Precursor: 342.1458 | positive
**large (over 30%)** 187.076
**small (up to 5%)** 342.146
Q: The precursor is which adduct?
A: [M+H]+
Q: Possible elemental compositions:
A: C11H16F5N7 (-0.6 ppm), C19H15N7 (-1.1 ppm), C18H19N3O4 (+2.8 ppm), C13H25F2N3OS2 (-6.4 ppm), C12H28N3O2PS2 (+7.2 ppm); 55 CHNOPSFCl formulas within 10 ppm
Q: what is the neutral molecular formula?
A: C18H19N3O4
Q: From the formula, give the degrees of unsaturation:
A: 11
Q: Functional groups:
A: amide, benzene ring, morpholine, furan
Q: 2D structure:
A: CC(C)c1ccc2occ(C(=O)N3CCOCC3c3ncon3)c2c1
Q: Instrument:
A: Bruker timsTOF Pro 2
Q: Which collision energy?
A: 20 eV
Q: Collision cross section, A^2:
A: 180.4
